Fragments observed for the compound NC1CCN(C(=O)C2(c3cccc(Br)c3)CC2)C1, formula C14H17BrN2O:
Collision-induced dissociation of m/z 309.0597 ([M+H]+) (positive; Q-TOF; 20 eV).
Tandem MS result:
(70.0654 3) = C4H8N+, (113.0700 3) = C5H9N2O+, (115.0538 4) = C9H7+, (116.0628 100) = C9H8+, (194.9804 53) = C9H8Br+, (222.9759 51) = C10H8BrO+, (224.9668 5), (224.9780 21) = C9H8BrNO+, (225.9728 2), (281.0565 3), (281.0656 10) = C13H18BrN2+, (282.0369 2) = C12H15BrN2O+, (309.0595 100) = C14H18BrN2O+
Collision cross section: 162.1
